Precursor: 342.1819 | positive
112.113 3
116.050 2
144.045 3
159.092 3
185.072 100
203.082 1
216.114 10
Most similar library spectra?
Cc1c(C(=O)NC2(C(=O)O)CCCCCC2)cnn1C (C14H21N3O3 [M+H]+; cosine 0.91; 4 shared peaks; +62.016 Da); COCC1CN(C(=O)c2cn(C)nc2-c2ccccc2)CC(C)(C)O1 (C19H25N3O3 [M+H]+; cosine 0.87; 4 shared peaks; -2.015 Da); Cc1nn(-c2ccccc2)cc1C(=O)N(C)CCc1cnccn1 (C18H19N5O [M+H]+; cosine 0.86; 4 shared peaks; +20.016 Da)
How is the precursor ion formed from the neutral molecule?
[M+H]+
Formula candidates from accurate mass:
C12H29ClN5O2P (-0.3 ppm), C19H23N3O3 (+2.0 ppm), C16H30ClF2NS (-2.7 ppm); 42 CHNOPSFCl formulas within 10 ppm
Q: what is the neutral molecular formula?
C19H23N3O3
Formula, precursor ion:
C19H24N3O3+
Compound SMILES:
Cc1nn(-c2ccccc2)cc1C(=O)N(C)C1(C(=O)O)CCCCC1
Which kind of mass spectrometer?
Bruker timsTOF Pro 2
CE:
40 eV
CCS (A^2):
186.5
